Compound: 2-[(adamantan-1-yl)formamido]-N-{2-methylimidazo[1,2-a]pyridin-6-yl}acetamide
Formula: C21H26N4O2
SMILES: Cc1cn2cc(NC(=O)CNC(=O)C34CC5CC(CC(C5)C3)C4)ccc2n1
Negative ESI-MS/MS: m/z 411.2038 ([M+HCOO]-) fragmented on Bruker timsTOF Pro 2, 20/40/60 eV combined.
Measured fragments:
> 146.073  0.49 "C8H8N3-"
> 218.118  0.23 "C13H16NO2-"
> 365.199  1.00 "C21H25N4O2-"
CCS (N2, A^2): 207.2
